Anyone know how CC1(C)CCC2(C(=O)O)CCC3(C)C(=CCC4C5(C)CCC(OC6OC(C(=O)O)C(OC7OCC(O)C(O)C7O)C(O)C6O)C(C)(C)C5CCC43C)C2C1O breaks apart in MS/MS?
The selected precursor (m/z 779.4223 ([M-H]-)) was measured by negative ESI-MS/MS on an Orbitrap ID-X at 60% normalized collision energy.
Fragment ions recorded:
strong (>30%): 59.0135 [C2H3O2-] 71.0135 [C3H3O2-] 85.0291 [C4H5O2-]
medium (5-30%): 89.0240 [C3H5O3-] 95.0136 [C5H3O2-] 113.0242 [C5H5O3-]
weak (<5%): 57.0342 [C3H5O-]
